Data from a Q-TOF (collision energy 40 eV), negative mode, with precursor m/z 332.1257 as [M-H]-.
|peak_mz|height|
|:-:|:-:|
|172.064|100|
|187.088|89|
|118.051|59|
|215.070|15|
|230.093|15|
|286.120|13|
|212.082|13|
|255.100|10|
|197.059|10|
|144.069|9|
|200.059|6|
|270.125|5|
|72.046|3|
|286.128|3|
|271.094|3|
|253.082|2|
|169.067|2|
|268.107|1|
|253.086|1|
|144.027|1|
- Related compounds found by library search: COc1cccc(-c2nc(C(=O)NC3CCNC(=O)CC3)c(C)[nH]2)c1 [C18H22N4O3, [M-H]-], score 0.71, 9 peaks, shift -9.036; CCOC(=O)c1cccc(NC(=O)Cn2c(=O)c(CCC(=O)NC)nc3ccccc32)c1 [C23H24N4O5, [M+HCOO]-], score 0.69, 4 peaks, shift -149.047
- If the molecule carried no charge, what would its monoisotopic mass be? 333.1325
- Formulas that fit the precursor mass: C9H25ClN5O4P (-0.9 ppm), C12H15F4N7 (+1.4 ppm), C16H19N3O5 (+1.5 ppm), C13H23N3O5S (-8.6 ppm); 54 CHNOPSFCl formulas within 10 ppm
- Determine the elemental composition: C16H19N3O5
- What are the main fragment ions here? 187.088 C11H11N2O-; 172.064 C10H8N2O-; 118.051 C4H8NO3-
- Which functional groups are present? carboxylic acid, amide, alcohol, methoxy, benzene ring, imidazole
- Can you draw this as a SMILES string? COc1cccc(-c2nc(C(=O)NCC(C)(O)C(=O)O)c(C)[nH]2)c1
